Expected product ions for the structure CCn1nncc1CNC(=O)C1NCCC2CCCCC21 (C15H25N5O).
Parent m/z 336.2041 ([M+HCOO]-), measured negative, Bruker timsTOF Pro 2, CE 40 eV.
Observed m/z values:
# M, 5–30 %
97.0518 [C3H5N4-]; 234.1589
# S, > 30 %
262.1690 [C13H20N5O-]; 290.1983 [C15H24N5O-]; 181.1339 [C10H17N2O-]
CCS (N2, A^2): 181.4
